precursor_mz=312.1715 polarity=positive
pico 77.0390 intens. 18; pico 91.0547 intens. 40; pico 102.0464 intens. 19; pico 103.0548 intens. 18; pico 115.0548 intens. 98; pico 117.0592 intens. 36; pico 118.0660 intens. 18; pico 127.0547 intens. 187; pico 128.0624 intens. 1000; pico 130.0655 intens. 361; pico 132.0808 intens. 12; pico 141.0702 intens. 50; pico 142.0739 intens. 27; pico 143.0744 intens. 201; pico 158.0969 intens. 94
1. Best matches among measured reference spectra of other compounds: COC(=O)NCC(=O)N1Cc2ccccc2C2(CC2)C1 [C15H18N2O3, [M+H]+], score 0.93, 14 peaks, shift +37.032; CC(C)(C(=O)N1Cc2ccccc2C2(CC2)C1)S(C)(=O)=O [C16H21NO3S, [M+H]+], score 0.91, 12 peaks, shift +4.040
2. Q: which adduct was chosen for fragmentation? [M+H]+
3. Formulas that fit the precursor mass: C18H21N3O2 (+2.7 ppm), C13H27FNO4P (-6.3 ppm), C15H25N3O2S (-8.1 ppm), C11H26FN5S2 (+9.2 ppm), C15H22F5N (-9.7 ppm); 25 CHNOPSFCl formulas within 10 ppm
4. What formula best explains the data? C18H21N3O2
5. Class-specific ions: 91.0547 = benzyl/tropylium
6. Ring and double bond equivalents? 10
7. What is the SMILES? CCc1noc(C)c1NC(=O)N1Cc2ccccc2C2(CC2)C1
8. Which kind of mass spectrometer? Bruker timsTOF Pro 2
9. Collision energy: 60 eV
10. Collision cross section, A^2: 178.0
